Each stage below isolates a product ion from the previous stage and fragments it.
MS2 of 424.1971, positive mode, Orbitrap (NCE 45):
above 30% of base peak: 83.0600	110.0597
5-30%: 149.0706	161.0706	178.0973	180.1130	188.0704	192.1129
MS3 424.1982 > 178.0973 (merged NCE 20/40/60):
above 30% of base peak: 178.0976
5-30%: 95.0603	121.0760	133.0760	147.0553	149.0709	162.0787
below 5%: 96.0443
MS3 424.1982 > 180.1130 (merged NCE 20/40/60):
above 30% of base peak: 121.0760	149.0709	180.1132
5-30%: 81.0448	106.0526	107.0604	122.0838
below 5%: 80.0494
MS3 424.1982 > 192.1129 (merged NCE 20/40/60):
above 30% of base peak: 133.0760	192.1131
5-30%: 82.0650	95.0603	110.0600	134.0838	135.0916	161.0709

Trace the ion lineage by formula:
C22H26N5O4+ -(C13H14N2O3)-> C9H12N3O+
C22H26N5O4+ -(C13H12N2O3)-> C9H14N3O+
C22H26N5O4+ -(C12H12N2O3)-> C10H14N3O+
1. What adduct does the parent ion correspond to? [M+H]+
2. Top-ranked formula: C22H25N5O4
3. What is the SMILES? CN1C(=O)CC(CNC(=O)CCCN2C(=O)c3ccccc3C2=O)C1c1nccn1C
